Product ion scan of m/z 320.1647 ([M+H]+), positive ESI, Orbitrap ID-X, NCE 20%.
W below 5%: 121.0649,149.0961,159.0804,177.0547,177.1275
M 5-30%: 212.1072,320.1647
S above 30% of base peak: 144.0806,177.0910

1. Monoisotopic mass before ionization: 319.1572
2. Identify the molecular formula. C21H21NO2
3. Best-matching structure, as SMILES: c1(CCCC(=O)Nc2ccc3ccccc3c2)ccc(OC)cc1
